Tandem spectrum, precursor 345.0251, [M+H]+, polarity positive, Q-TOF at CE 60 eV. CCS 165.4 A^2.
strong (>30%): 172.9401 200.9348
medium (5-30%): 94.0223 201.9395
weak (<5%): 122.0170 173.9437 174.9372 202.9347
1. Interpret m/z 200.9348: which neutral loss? C6H12N2O2
2. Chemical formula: C13H14BrFN2O3
3. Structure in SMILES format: NC(=O)C1(O)CCCN(C(=O)c2ccc(Br)cc2F)C1
